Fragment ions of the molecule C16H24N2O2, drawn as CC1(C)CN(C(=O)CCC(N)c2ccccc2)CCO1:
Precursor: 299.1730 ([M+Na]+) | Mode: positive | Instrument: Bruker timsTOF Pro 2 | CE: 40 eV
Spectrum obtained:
30-100% at m/z 95.049 [C6H7O+].
5-30% at m/z 67.018 [C4H3O+] / 91.054 / 117.072 [C9H9+] / 131.086.
0-5% at m/z 119.086 / 120.047 [C7H6NO+] / 128.062 / 129.068 / 134.099 [C9H12N+] / 157.102 / 174.088 / 176.101 / 176.107 / 188.105.
Collision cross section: 173.9
